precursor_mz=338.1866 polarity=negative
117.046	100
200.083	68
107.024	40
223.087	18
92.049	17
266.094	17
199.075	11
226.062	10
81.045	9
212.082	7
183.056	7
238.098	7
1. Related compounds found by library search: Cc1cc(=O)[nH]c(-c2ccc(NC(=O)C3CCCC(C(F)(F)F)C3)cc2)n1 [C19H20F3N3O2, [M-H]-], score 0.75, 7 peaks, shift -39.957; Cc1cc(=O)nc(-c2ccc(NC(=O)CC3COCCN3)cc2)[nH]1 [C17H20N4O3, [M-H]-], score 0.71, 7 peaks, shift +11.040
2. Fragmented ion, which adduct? [M-H]-
3. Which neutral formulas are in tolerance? C20H25N3O2 (-2.4 ppm), C14H30ClN3O4 (+4.1 ppm), C15H31ClFN3S (+8.1 ppm); 27 CHNOPSFCl formulas within 10 ppm
4. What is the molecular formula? C20H25N3O2
5. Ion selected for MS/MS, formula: C20H24N3O2-
6. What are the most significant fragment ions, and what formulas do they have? 266.094 C15H12N3O2-; 226.062 C12H8N3O2-; 212.082 C12H10N3O-; 200.083 C11H10N3O-; 183.056 C11H7N2O-; 107.024 C5H3N2O-; 92.049 C6H6N-; 81.045 C4H5N2-
7. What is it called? N-[4-(4-methyl-6-oxo-1,6-dihydropyrimidin-2-yl)phenyl]-1-(2-methylpropyl)cyclobutane-1-carboxamide
8. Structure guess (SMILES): Cc1cc(=O)[nH]c(-c2ccc(NC(=O)C3(CC(C)C)CCC3)cc2)n1
9. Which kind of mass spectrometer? Bruker timsTOF Pro 2
10. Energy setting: 60 eV
11. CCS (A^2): 192.9
